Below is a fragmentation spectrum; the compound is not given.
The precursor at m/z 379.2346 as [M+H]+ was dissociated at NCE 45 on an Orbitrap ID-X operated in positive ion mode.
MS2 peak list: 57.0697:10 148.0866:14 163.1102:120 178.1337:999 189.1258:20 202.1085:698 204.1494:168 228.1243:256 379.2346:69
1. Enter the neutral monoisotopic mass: 378.2280
2. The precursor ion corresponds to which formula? C20H27N8+
3. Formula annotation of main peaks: 228.1243 C12H14N5+; 202.1085 C10H12N5+; 178.1337 C10H16N3+
4. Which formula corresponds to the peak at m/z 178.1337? C10H16N3+
5. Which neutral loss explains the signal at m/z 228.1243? C8H13N3
6. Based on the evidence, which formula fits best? C20H26N8
7. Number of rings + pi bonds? 12
8. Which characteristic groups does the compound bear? aniline nitrogen, piperazine, pyrazole
9. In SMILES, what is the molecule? Cc1ccn(-c2ccc(N3CCN(c4ccc(C(C)(C)C)nn4)CC3)nn2)n1
